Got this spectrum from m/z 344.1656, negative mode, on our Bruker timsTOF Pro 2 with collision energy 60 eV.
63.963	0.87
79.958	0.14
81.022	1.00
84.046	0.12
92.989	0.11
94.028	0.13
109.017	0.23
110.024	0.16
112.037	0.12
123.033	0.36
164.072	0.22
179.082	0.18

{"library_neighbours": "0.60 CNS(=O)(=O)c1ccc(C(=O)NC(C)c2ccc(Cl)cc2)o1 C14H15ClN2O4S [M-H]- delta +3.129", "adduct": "[M-H]-", "formula": "C15H27N3O4S", "precursor_ion": "C15H26N3O4S-", "fragments": "123.033 C6H5NO2-; 110.024 C5H4NO2-; 109.017 C5H3NO2-; 94.028 C5H4NO-; 84.046 C4H6NO-; 81.022 C4H3NO-; 79.958 O3S-; 63.963 O2S-", "rdbe": "4", "smiles": "CCN(CC)C(CNC(=O)c1ccc(S(=O)(=O)NC)o1)C(C)C"}
